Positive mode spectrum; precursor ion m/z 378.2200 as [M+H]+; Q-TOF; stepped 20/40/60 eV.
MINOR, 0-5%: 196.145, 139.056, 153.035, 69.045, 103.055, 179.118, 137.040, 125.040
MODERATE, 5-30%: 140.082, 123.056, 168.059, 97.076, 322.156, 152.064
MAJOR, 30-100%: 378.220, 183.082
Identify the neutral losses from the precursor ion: C4H8 (butene) to 322.156. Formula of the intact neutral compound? C20H28FN3O3. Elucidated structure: CCc1c(C(=O)NC(C)c2cc(OC)c(OC)cc2F)cnn1CC(C)C. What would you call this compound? 5-ethyl-N-[1-(2-fluoro-4,5-dimethoxyphenyl)ethyl]-1-(2-methylpropyl)-1H-pyrazole-4-carboxamide.
